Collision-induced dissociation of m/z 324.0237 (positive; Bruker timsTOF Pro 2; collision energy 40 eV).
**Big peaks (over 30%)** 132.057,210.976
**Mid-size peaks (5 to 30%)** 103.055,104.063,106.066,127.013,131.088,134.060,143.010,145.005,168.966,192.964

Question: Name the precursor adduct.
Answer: [M+H-NH3]+
Question: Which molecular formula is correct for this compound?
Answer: C14H17BrN2O3
Question: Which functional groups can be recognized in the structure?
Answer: amide, benzene ring, aryl bromide
Question: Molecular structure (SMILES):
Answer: CCc1ccc(Br)cc1C(=O)NC1(C(N)=O)CCOC1
Question: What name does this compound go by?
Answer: 3-(5-bromo-2-ethylbenzamido)oxolane-3-carboxamide
